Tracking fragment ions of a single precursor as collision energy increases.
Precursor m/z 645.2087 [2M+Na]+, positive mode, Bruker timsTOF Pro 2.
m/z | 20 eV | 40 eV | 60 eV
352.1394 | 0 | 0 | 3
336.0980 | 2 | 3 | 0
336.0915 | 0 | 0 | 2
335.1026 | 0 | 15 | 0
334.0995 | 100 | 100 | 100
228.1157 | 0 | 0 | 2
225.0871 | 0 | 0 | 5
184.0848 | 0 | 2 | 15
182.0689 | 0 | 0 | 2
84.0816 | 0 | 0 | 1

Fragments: 334.0995 C17H17N3NaOS+, 184.0848 C9H11N3Na+
Formula: C17H17N3OS
Smiles: Cc1cccc2nc(CNC(=O)CSc3ccccc3)cn12
Name: N-({5-methylimidazo[1,2-a]pyridin-2-yl}methyl)-2-(phenylsulfanyl)acetamide
